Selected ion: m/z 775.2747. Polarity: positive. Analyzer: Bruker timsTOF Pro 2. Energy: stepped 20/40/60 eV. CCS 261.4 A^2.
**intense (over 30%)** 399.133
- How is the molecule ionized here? [2M+Na]+
- What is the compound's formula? C22H20N2O4
- Best-matching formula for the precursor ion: C44H40N4NaO8+
